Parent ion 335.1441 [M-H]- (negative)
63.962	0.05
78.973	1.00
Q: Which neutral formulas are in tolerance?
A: C17H24N2O3S (+1.8 ppm), C12H25ClN6OS (+4.4 ppm), C15H21FN6S (-5.6 ppm); 50 CHNOPSFCl formulas within 10 ppm
Q: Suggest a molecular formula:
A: C17H24N2O3S
Q: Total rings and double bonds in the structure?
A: 7
Q: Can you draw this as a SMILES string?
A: NS(=O)(=O)Cc1cccc(C(=O)N2CCCC2C2CCCC2)c1
Q: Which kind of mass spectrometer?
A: Bruker timsTOF Pro 2
Q: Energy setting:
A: 60 eV
Q: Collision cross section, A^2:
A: 188.9
